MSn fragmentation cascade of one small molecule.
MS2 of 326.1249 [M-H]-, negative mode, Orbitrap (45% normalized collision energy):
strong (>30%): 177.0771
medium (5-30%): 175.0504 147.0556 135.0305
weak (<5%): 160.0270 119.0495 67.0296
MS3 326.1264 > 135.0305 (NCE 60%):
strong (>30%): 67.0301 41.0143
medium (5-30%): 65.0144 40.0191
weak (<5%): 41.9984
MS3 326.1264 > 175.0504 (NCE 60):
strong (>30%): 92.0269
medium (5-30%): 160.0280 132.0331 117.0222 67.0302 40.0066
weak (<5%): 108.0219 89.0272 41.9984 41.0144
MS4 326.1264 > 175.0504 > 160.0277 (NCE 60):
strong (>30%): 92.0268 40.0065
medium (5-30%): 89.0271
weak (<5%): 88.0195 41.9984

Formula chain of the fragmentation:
C16H16N5O3- -(C7H9N3O)-> C9H7N2O2- -(CH3)-> C8H4N2O2-
FORMULA: C16H17N5O3
SMILES: COc1cccc(-c2nnc(NC(=O)c3ccnn3C(C)C)o2)c1
